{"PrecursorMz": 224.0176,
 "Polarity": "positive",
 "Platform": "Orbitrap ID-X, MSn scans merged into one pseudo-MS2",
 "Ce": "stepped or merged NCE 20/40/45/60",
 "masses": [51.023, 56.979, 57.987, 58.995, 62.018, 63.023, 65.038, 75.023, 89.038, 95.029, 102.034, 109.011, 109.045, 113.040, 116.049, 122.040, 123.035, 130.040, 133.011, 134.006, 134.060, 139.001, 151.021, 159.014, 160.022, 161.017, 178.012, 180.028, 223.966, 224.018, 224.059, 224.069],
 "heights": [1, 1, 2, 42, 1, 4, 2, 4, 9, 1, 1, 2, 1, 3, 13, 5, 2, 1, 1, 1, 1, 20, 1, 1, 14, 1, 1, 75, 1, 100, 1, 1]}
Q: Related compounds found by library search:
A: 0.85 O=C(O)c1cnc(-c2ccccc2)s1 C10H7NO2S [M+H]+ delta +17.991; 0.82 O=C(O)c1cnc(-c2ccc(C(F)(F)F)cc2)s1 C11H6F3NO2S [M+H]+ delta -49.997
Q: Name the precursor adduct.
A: [M+H]+
Q: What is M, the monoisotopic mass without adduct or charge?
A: 223.0103
Q: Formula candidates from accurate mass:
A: C10H6FNO2S (0.0 ppm), C5H9F4NS2 (-4.2 ppm), C7H4F3NO4 (+4.8 ppm); 4 CHNOPSFCl formulas within 5 ppm
Q: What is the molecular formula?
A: C10H6FNO2S
Q: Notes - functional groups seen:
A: carboxylic acid, benzene ring, thiazole, aryl fluoride
Q: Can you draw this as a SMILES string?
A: n1cc(C(=O)O)sc1-c1ccccc1F
